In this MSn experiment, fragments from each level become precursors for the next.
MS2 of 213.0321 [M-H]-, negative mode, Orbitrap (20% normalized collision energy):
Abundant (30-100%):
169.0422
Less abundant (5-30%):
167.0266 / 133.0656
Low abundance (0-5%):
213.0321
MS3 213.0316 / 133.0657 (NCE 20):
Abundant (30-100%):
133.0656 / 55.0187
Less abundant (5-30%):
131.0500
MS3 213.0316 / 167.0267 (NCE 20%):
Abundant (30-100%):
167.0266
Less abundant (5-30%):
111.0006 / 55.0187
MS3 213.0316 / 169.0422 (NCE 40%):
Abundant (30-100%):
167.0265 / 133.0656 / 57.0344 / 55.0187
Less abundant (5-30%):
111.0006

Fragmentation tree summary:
C10H10ClO3-, minus CHClO2 gives C9H9O-
C10H10ClO3-, minus CH2O2 gives C9H8ClO-
C10H10ClO3-, minus CO2 gives C9H10ClO-
{"formula": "C10H11ClO3", "smiles": "O=C(O)C(O)(CC)c1cccc(Cl)c1"}
